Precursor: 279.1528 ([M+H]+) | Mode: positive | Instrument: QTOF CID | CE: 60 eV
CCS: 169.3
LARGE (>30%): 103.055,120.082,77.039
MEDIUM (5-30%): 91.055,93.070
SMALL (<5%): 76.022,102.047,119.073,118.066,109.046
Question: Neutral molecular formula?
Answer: C15H22N2OS
Question: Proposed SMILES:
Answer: CCC1CN(C(=O)C(N)Cc2ccccc2)CCS1
Question: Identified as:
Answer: (2S)-2-amino-1-(2-ethylthiomorpholin-4-yl)-3-phenylpropan-1-one
